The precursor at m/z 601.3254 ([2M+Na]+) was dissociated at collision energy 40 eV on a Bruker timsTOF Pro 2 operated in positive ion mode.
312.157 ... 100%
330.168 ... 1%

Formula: C17H23NO3
Precursor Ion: C34H46N2NaO6+
Fragments: 312.157 C17H23NNaO3+
